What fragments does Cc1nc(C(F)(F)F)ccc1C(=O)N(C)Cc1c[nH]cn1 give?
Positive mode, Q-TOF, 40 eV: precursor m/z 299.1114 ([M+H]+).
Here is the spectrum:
strong (>30%): 81.0448 [C4H5N2+] 188.0323 [C8H5F3NO+]
medium (5-30%): 160.0374 [C7H5F3N+] 219.0742 [C9H10F3N2O+]
weak (<5%): 168.0250 [C8H4F2NO+] 199.0670
Collision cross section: 172.1
